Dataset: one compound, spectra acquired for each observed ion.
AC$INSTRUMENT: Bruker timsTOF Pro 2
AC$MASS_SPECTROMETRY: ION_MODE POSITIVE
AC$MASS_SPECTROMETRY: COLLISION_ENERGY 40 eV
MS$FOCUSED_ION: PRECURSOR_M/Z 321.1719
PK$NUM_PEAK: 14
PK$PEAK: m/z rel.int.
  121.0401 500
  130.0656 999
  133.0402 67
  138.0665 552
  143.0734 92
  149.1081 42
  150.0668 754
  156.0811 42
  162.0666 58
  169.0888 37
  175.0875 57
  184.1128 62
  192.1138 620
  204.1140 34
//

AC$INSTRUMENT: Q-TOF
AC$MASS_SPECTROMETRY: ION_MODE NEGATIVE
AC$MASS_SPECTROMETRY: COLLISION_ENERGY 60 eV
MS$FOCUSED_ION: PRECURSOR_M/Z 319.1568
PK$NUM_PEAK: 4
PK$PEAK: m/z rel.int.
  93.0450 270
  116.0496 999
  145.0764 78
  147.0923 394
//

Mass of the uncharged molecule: 320.1646 from 321.1719 as [M+H]+, 320.1641 from 319.1568 as [M-H]-.
{"formula": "C19H20N4O", "fragments": "from the [M+H]+ precursor, 192.1138 C10H14N3O+, 150.0668 C7H8N3O+, 138.0665 C6H8N3O+, 130.0656 C9H8N+, 121.0401 C6H5N2O+", "name": "6-[(cyclopropylmethyl)amino]-N-[(1H-indol-2-yl)methyl]pyridine-3-carboxamide", "smiles": "O=C(NCc1cc2ccccc2[nH]1)c1ccc(NCC2CC2)nc1"}
